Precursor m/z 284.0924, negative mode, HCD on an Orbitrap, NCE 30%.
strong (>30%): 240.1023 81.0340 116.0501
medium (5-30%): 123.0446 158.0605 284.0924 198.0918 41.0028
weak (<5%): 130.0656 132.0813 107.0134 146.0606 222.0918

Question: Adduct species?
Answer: [M-H]-
Question: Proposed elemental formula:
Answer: C16H15NO4
Question: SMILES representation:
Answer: Cc1ccc(C(=O)N2CC(CC(=O)O)c3ccccc32)o1
Question: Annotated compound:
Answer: 2-[1-(5-methylfuran-2-carbonyl)-2,3-dihydro-1H-indol-3-yl]acetic acid
